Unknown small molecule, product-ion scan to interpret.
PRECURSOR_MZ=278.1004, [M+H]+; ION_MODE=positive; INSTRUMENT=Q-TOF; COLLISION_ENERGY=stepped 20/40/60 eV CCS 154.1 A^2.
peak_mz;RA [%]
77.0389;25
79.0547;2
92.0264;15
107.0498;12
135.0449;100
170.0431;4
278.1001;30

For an [M+H]+ ion, the uncharged species has mass 278.1004 - 1.0073 = 277.0931 Da.
Formula: C12H14F3NO3, +2.0 ppm, RDBE 5 (one of 23 candidates at 10 ppm).
Fragment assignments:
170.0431 C5H7F3NO2+, loss of C7H8O
77.0389 C6H5+, loss of C6H10F3NO3; phenyl
For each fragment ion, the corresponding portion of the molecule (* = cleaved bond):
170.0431 *C(=O)N(C)CC(O)C(F)(F)F
77.0389 *c1ccc(*)cc1
Match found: C12H14F3NO3 / COc1ccc(C(=O)N(C)CC(O)C(F)(F)F)cc1
